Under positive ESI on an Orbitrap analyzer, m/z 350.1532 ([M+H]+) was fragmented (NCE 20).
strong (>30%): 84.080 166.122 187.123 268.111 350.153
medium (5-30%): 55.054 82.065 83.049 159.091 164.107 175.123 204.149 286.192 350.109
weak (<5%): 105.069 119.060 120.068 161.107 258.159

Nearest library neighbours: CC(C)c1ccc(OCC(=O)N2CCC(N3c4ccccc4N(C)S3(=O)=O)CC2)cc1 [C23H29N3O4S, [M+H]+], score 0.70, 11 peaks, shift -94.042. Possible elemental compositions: C17H23N3O3S (-0.3 ppm), C11H22F3N3O6 (-0.4 ppm), C18H24NO4P (+4.7 ppm); 33 CHNOPSFCl formulas within 5 ppm. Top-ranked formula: C17H23N3O3S. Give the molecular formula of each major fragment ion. 286.192 C17H24N3O+; 268.111 C12H18N3O2S+; 187.123 C12H15N2+; 166.122 C10H16NO+; 159.091 C10H11N2+; 84.080 C5H10N+; 82.065 C5H8N+; 55.054 C4H7+. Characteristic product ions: 84.080 = tetrahydropyridinium (piperidine type). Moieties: amide, aniline nitrogen, sulfonamide, benzene ring, piperidine. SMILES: O=S1(=O)N(C)c2ccccc2N1C1CCN(C(=O)C2CCC2)CC1.
